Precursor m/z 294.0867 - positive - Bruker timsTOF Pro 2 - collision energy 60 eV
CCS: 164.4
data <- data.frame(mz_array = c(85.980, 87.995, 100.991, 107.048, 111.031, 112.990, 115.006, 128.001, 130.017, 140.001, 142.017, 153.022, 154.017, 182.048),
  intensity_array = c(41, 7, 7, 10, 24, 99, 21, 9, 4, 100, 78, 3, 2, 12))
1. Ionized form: [M+H]+
2. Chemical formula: C11H12ClN7O
3. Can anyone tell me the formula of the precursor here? C11H13ClN7O+
4. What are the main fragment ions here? 142.017 C5H5ClN3+, 140.001 C5H3ClN3+, 112.990 C4H2ClN2+
5. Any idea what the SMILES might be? O=C(Nc1nnc[nH]1)c1nc(N2CCCC2)ncc1Cl
